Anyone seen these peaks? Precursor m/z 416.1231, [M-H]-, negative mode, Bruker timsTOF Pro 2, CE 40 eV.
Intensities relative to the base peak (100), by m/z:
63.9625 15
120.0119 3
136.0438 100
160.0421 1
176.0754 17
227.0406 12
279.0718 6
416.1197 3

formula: C19H23N5O2S2
smiles: c12ccsc1nc(-c1ccccn1)nc2NCC1(S(=O)(=O)NC(C)(C)C)CC1
